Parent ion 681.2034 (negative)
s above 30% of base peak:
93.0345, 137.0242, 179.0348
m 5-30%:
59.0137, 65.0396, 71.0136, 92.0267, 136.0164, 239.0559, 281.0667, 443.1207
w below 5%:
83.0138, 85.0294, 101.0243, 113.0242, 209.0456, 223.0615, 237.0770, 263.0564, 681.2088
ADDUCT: [M-H]-
FORMULA: C31H38O17
GROUPS: ester, phenol, alcohol, methoxy, glycoside, benzene ring
NAME: Tenuifoliside A
SMILES: C1(O)C(O)C(COC(=O)c2ccc(O)cc2)OC(OC2(CO)OC(CO)C(O)C2OC(=O)C=Cc2cc(OC)c(OC)c(OC)c2)C1O
REPORTED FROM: Polygala tenuifolia, Polygala sibirica
INSTRUMENT: Orbitrap ID-X, MSn scans merged into one pseudo-MS2
COLLISION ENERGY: NCE 20/30/40/60 merged
